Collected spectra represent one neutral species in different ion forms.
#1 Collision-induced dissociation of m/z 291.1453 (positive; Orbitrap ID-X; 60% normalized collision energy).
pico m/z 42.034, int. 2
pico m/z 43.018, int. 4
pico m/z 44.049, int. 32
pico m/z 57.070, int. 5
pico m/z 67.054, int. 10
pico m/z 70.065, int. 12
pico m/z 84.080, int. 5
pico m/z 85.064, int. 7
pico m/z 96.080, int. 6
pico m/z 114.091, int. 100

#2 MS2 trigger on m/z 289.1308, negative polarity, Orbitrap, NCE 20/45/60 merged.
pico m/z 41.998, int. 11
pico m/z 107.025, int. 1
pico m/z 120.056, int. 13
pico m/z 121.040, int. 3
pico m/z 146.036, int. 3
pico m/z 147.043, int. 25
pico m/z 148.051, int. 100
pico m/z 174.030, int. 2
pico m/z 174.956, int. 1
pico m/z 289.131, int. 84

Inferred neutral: 290.1380 from 291.1453 as [M+H]+, 290.1381 from 289.1308 as [M-H]-
What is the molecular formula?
C14H18N4O3
MS2 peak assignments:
from the [M+H]+ precursor, 114.091 C6H12NO+; 85.064 C5H9O+; 70.065 C4H8N+; 67.054 C5H7+; 44.049 C2H6N+
What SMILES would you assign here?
O=C(CN1CCCC1CO)Nc1ccc2[nH]c(=O)[nH]c2c1
